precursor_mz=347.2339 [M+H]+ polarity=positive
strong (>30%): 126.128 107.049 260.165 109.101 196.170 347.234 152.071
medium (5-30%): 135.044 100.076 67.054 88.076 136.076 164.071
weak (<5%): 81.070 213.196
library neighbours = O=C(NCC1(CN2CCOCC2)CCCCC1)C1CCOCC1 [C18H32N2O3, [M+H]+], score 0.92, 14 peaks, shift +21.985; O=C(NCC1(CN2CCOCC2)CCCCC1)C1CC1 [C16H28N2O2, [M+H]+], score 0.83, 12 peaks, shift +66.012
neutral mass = 346.2256
formula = C20H30N2O3
fragments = 260.165 C16H22NO2+, 126.128 C8H16N+, 107.049 C7H7O+
diagnostic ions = 100.076 = methylene-morpholinium
smiles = O=C(Cc1cccc(O)c1)NCC1(CN2CCOCC2)CCCCC1
instrument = Bruker timsTOF Pro 2
collision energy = 40 eV
ccs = 181.7
